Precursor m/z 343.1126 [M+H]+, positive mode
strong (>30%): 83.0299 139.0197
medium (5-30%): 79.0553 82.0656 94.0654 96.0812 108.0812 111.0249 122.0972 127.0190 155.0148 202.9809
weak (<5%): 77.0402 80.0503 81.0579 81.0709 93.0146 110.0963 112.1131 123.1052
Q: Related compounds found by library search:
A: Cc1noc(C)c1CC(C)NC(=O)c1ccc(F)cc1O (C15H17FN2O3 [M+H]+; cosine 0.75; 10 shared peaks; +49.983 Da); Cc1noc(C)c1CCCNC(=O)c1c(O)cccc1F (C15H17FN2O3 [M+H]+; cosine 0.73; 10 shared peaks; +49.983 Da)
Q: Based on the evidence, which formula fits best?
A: C15H19FN2O4S
Q: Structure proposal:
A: CN1CCC2(CC1)CCN2S(=O)(=O)c1ccc(C(=O)O)cc1F
Q: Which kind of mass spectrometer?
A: Bruker timsTOF Pro 2
Q: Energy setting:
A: 60 eV
Q: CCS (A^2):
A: 173.5
